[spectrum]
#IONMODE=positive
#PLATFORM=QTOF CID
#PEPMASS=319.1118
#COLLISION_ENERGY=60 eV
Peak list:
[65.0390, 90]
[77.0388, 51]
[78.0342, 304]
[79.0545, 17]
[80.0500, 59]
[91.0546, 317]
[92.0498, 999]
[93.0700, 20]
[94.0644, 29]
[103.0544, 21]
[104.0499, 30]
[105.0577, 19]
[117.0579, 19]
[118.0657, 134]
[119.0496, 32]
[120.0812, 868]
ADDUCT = [M+H]+
FORMULA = C16H18N2O3S
SMILES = CCC(NS(=O)(=O)c1cccc2c1OCC2)c1ccccn1
